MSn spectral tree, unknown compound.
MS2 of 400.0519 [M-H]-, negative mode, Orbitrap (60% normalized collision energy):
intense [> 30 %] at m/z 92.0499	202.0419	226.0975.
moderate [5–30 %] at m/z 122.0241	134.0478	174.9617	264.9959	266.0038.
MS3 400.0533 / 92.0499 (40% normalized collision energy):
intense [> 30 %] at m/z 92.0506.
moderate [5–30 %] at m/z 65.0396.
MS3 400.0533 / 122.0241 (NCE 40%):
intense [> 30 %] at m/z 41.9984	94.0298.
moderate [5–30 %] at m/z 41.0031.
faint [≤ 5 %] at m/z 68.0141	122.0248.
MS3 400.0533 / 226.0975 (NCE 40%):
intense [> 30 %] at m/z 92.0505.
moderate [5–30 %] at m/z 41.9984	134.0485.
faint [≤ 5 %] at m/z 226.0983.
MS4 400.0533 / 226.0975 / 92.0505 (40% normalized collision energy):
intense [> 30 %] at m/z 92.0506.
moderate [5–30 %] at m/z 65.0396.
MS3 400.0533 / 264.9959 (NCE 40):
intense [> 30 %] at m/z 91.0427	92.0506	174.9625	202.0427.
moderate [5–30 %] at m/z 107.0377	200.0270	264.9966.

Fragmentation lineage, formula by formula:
C19H15ClN3O3S-, minus C13H9ClN2O3S gives C6H6N-
C19H15ClN3O3S-, minus C6H3ClO2S gives C13H12N3O-, minus C7H6N2O gives C6H6N-
Identify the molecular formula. C19H16ClN3O3S
2D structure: O=C(NCc1ccccn1)c1ccc(NS(=O)(=O)c2cccc(Cl)c2)cc1
